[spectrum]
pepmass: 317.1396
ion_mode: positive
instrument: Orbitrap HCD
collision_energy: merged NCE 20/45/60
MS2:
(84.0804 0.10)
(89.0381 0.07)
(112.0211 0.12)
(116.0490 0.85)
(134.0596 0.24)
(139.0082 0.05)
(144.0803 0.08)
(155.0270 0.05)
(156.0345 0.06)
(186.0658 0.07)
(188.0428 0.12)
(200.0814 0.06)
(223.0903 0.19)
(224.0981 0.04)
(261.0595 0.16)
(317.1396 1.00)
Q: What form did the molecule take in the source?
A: [M+H]+
Q: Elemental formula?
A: C19H16N4O
Q: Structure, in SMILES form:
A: N#Cc1ccccc1Cn1nc(C2CC2)n(-c2ccccc2)c1=O
